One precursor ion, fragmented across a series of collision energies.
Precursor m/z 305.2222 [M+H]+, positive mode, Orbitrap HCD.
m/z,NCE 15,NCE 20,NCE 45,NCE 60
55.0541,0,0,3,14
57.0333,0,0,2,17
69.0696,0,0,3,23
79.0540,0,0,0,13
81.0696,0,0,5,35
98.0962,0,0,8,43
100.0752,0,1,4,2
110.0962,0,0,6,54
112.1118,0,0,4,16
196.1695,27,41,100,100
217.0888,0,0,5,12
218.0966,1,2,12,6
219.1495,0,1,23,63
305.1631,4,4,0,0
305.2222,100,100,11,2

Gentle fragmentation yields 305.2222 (C18H29N2O2+) as the main ion, while stronger fragmentation makes 196.1695 (C12H22NO+) the main ion.
Fragments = 219.1495 C13H19N2O+; 196.1695 C12H22NO+; 112.1118 C7H14N+; 110.0962 C7H12N+; 98.0962 C6H12N+; 81.0696 C6H9+; 79.0540 C6H7+; 69.0696 C5H9+
Formula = C18H28N2O2
Smiles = Cc1cnccc1OCC1CCN(CC2CCCOC2)CC1
Name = 3-methyl-4-({1-[(oxan-3-yl)methyl]piperidin-4-yl}methoxy)pyridine
